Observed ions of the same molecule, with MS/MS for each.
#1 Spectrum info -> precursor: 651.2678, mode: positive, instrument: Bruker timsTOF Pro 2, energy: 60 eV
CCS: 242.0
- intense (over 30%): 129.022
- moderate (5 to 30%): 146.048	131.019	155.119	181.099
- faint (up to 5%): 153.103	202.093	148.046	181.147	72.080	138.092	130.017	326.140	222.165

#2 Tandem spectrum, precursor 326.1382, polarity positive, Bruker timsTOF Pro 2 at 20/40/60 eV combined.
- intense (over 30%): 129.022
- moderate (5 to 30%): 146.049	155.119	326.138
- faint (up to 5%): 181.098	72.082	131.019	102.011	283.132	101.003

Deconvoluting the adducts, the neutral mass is 325.1303 from 651.2678 as [2M+H]+; 325.1309 from 326.1382 as [M+H]+.
FORMULA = C14H20ClN5O2
FRAGMENTS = from the [2M+H]+ precursor, 155.119 C8H15N2O+, 153.103 C8H13N2O+, 146.048 C5H9ClN3+, 129.022 C5H6ClN2+
SMILES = Cn1cc(Cl)c(CNC(=O)NCC2CC(=O)N(C3CC3)C2)n1
